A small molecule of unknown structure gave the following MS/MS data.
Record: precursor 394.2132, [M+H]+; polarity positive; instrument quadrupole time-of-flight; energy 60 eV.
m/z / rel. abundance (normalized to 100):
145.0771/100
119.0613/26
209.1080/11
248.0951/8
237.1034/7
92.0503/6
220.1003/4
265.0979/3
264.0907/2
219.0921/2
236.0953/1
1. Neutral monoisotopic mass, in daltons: 393.2052
2. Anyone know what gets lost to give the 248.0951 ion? C7H16NO2
3. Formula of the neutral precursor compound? C23H27N3O3
4. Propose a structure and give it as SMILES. Cc1ccc2nc(COc3cccc(C(=O)N4CCCC4C(C)(C)O)c3)cn2c1
